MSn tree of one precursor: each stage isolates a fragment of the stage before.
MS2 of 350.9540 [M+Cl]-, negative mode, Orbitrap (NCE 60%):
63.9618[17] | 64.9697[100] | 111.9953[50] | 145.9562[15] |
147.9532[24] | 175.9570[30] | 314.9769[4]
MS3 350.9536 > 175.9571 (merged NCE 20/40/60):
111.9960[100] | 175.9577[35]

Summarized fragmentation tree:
C12H10Cl3N2O2S- -(C7H7Cl2N)-> C5H3ClNO2S-
FORMULA	C12H10Cl2N2O2S
SMILES	O=S(=O)(NCc1ccc(Cl)cc1)c1ccc(Cl)nc1
NAME	6-chloro-N-(4-chlorobenzyl)-3-pyridinesulfonamide
